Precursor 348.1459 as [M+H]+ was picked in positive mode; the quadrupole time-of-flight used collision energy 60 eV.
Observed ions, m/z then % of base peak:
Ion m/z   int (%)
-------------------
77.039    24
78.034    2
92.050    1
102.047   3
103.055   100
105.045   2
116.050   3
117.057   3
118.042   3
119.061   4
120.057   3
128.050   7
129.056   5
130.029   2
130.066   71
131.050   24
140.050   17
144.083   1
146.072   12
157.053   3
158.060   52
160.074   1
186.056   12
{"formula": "C19H17N5O2", "name": "N-{2-[(3-cyanopyridin-2-yl)amino]ethyl}-6-(furan-2-yl)-2-methylpyridine-3-carboxamide", "smiles": "Cc1nc(-c2ccco2)ccc1C(=O)NCCNc1ncccc1C#N"}
